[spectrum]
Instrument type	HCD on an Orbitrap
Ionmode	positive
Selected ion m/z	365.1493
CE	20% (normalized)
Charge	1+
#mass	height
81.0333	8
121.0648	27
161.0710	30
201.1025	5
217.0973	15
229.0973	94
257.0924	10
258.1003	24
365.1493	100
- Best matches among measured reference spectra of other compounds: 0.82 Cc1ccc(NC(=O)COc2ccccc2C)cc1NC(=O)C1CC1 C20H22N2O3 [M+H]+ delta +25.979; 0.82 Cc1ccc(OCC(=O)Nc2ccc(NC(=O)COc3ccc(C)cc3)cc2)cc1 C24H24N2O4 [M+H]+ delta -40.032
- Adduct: [M+H]+
- Proposed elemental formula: C21H20N2O4
- Can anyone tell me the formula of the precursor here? C21H21N2O4+
- Annotate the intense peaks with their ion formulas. 258.1003 C14H14N2O3+, 257.0924 C14H13N2O3+, 229.0973 C13H13N2O2+, 217.0973 C12H13N2O2+, 201.1025 C12H13N2O+, 161.0710 C9H9N2O+, 121.0648 C8H9O+
- Identify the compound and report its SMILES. Cc1ccc(OCC(=O)Nc2ccc(NC(=O)c3ccco3)c(C)c2)cc1
